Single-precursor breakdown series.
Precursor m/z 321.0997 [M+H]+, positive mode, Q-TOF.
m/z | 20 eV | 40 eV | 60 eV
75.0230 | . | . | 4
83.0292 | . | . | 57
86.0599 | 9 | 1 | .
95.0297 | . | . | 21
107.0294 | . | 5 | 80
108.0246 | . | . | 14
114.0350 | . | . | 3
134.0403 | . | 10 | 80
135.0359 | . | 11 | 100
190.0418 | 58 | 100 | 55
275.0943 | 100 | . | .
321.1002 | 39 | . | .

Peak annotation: 275.0943 C13H12FN4O2+, 190.0418 C9H5FN3O+, 95.0297 C6H4F+
Based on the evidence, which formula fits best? C14H13FN4O4
Which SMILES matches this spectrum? O=C(O)C1CN(C(=O)c2cnn(-c3ccc(F)cc3)n2)CCO1
